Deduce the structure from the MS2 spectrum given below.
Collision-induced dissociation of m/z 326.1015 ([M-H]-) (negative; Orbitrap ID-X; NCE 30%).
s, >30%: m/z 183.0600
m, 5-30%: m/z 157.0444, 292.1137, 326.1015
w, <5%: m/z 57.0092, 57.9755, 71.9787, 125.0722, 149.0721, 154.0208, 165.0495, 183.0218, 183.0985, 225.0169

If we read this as [M-H]-, the neutral should be 326.1015 + 1.0073 = 327.1088 Da.
Candidates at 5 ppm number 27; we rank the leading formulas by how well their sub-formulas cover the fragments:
C14H21N3O2S2 +3.8 ppm, 99%
C9H16F3N7OS -0.4 ppm, 97%
C11H22FN3O3S2 +0.4 ppm, 95%
C10H21N3O7S -3.8 ppm, 90%
C8H18ClF4N5O2 +0.8 ppm, 86%
Record: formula C14H21N3O2S2; mass accuracy +3.8 ppm; RDBE 6; chosen by fragment support.
Assigned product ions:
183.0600 C8H11N2OS-, loss of C6H9NOS
157.0444 C6H9N2OS-, loss of C8H11NOS
With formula C14H21N3O2S2, the structure that explains the spectrum is C1(CNC(=S)NNC(=O)c2csc(C)c2CC)CCCO1.
